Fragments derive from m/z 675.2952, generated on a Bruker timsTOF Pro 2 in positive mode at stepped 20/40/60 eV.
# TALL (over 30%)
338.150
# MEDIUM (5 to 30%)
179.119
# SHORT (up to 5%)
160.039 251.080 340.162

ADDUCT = [2M+H]+
FORMULA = C19H19N3O3
FRAGMENTS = 338.150 C19H20N3O3+; 179.119 C10H15N2O+
SMILES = c1cnccc1COC1CCN(C(=O)Cc2noc3ccccc23)C1
